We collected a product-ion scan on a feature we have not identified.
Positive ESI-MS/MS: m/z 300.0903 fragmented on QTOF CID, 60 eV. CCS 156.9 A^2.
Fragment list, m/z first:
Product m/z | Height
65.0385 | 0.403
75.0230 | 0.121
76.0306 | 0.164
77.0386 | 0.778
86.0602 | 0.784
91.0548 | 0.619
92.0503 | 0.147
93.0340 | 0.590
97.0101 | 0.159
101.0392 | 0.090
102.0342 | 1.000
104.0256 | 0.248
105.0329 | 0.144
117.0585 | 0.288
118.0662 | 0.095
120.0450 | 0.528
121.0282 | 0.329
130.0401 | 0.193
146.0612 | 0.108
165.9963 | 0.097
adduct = [M+H]+
formula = C13H17NO5S
smiles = c1(C(=O)O)ccccc1S(=O)(=O)N1CCOCC1CC
